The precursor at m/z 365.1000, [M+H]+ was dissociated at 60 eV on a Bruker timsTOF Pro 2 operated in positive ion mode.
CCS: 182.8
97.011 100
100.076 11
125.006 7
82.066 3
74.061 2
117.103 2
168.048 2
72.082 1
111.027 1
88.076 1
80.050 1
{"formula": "C17H20N2O3S2", "smiles": "O=C(Cc1cccs1)NCC1CN(C(=O)Cc2cccs2)CCO1"}
